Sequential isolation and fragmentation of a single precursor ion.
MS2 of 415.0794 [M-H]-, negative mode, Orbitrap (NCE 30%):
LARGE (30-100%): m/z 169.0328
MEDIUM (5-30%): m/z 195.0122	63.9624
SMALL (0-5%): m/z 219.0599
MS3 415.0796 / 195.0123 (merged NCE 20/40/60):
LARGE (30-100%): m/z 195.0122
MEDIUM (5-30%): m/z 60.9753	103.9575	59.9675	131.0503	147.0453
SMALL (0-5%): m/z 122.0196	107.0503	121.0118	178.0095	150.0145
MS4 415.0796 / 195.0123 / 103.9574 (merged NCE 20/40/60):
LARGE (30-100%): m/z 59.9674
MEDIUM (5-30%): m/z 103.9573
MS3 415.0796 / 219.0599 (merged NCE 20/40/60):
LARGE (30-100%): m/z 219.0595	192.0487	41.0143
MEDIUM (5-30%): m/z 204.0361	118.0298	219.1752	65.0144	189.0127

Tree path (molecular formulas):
C20H19N2O4S2-, minus C11H12N2OS gives C9H7O3S-, minus C7H7 gives C2O3S-
C20H19N2O4S2-, minus C9H8O3S gives C11H11N2OS-
formula	C20H20N2O4S2
smiles	COc1ccc(-c2nc(NC(=O)CS(=O)(=O)c3ccc(C)cc3)sc2C)cc1
